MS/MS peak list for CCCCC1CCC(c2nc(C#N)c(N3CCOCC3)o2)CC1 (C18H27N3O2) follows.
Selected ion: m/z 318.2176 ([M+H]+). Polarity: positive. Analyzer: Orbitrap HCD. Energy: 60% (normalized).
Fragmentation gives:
55.0540 = 100, 83.0852 = 96, 159.0914 = 63, 81.0695 = 46, 167.0853 = 43, 69.0695 = 43, 97.1008 = 32, 95.0852 = 31, 67.0539 = 27, 110.0596 = 22, 57.0696 = 20
